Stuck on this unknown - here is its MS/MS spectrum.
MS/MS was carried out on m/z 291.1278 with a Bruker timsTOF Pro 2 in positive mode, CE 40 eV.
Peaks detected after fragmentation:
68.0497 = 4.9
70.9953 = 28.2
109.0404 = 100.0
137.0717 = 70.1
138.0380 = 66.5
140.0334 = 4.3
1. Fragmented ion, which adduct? [M+H]+
2. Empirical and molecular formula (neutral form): C14H18N4OS
3. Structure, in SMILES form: CCn1nc(C)cc1C(=O)NCc1csc(C2CC2)n1
4. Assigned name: N-[(2-cyclopropyl-1,3-thiazol-4-yl)methyl]-1-ethyl-3-methyl-1H-pyrazole-5-carboxamide
